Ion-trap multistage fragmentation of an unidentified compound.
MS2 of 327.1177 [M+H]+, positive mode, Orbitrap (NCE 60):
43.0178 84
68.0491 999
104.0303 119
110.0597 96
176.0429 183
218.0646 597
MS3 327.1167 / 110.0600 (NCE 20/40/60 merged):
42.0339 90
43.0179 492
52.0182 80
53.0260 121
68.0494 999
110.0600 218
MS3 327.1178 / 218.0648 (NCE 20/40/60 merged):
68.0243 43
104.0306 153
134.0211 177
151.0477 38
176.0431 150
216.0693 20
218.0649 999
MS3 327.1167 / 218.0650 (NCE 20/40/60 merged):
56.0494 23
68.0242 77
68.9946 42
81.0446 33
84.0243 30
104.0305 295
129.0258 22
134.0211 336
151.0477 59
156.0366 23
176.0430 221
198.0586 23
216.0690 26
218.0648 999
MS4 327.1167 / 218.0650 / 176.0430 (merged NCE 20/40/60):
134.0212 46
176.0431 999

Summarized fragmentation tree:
C13H14F3N6O+, minus C7H6F3N5 gives C6H8NO+
C13H14F3N6O+, minus C6H7NO gives C7H7F3N5+, minus CH2N2 gives C6H5F3N3+
FORMULA: C13H13F3N6O
SMILES: n12ncnc1nc(C(F)(F)F)cc2N(C)Cc1c(C)noc1C
